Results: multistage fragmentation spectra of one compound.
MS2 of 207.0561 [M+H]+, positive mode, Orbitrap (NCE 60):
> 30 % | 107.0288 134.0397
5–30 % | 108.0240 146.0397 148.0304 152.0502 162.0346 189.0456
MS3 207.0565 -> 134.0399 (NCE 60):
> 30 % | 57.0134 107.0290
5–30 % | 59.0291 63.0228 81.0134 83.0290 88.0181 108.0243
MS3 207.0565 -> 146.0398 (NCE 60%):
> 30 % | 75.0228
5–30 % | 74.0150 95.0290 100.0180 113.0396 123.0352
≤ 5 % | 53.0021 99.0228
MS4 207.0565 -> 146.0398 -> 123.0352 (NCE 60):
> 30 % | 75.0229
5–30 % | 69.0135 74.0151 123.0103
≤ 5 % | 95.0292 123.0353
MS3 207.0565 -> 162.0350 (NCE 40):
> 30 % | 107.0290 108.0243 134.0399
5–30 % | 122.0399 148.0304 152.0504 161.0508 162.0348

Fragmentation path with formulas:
C10H8FN2O2+ -(CH3NO2)-> C9H5FN+
C10H8FN2O2+ -(CH3NO)-> C9H5FNO+
FORMULA: C10H7FN2O2
SMILES: O=C(O)c1cc(F)ccc1-n1cccn1
NAME: 5-FLUORO-2-(1H-PYRAZOL-1-YL)BENZOIC ACID
